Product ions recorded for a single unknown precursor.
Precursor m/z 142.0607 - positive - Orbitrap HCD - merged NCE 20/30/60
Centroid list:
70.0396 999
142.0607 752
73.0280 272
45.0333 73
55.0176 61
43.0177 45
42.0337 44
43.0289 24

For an [M+H]+ ion, the uncharged species has mass 142.0607 - 1.0073 = 141.0534 Da.
Unambiguously C5H7N3O2: the only formula within 5 ppm (-2.9 ppm, RDBE 4).
Consistent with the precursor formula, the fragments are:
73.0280 C3H5O2+, loss of C2H3N3
70.0396 C2H4N3+, loss of C3H4O2
55.0176 C3H3O+, loss of C2H5N3O
45.0333 C2H5O+, loss of C3H3N3O
43.0177 C2H3O+, loss of C3H5N3O
Bond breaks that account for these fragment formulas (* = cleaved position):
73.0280 *CCC(=O)O
70.0396 *n1ccnn1
55.0176 *CCC(*)=O
The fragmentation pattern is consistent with C(=O)(O)CCn1ccnn1, formula C5H7N3O2.
Be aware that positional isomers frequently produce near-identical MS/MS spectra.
